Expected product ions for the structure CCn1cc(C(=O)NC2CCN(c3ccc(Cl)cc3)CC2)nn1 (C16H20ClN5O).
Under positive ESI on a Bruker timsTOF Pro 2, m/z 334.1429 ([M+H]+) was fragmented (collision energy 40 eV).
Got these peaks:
# M/Z  Relative intensity  Annotation
96.045  2  C5H6NO+
111.001  3  C6H4Cl+
130.066  3  C9H8N+
138.011  22  C7H5ClN+
140.027  33  C7H7ClN+
152.027  5  C8H7ClN+
153.034  4
157.089  4  C11H11N+
158.097  3  C11H12N+
159.105  9  C11H13N+
166.043  34  C9H9ClN+
179.050  7
192.058  17  C11H11ClN+
194.074  100  C11H13ClN+
